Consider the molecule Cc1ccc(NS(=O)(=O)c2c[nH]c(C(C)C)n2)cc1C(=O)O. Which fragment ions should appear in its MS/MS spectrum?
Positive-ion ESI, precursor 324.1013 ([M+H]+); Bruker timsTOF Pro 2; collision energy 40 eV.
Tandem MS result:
# m/z  Relative  Annotation
151.0634  1.00  C8H9NO2+
106.0655  0.62  C7H8N+
105.0578  0.60  C7H7N+
134.0602  0.18  C8H8NO+
110.0843  0.16  C6H10N2+
133.0531  0.15  C8H7NO+
173.0386  0.09
104.0497  0.07  C7H6N+
150.0554  0.06  C8H8NO2+
109.0762  0.03  C6H9N2+
158.0510  0.03
306.0921  0.03  C14H16N3O3S+
77.0391  0.03  C6H5+
157.0433  0.02  C6H9N2OS+
145.0765  0.02
